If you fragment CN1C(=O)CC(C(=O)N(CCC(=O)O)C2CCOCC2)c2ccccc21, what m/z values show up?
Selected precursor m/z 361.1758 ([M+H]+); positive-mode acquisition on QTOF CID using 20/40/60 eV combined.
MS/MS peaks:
peak,Product m/z,rel_int
1,160.076,100
2,343.166,27
3,132.081,24
4,277.118,14
5,259.108,13
6,174.113,10
7,117.058,8
8,361.176,7
9,114.091,5
10,145.052,4
11,301.154,4
12,188.071,3
13,130.065,2
